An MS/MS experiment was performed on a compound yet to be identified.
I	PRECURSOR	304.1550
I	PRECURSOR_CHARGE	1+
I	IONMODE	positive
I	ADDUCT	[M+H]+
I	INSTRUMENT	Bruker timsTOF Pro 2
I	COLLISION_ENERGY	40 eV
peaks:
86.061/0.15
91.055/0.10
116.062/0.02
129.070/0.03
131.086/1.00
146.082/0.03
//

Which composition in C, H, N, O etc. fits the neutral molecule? C17H21NO4. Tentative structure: O=C(O)CC1COCCN1C(=O)C1CCCc2ccccc21.
